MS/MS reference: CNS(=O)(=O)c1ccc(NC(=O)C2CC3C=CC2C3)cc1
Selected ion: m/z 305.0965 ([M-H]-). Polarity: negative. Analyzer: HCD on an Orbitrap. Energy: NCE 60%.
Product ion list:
M/Z	Abundance	assignment
92.0500	7	C6H6N-
94.0295	7
122.0244	37
145.0530	73	C9H7NO-
146.0608	56	C9H8NO-
161.0479	41
185.0389	22	C7H9N2O2S-
197.0385	5	C8H9N2O2S-
209.0148	5	C9H7NO3S-
239.0497	100	C10H11N2O3S-
